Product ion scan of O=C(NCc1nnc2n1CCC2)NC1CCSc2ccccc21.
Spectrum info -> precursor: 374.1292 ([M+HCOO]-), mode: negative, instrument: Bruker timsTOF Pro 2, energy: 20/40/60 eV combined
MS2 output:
small peaks (≤ 5 %): 300.0926 [C14H14N5OS-]
mid-size peaks (5–30 %): 109.0123 [C6H5S-]
big peaks (> 30 %): 328.1246 [C16H18N5OS-] 164.0541 [C9H10NS-] 136.0228 [C7H6NS-]
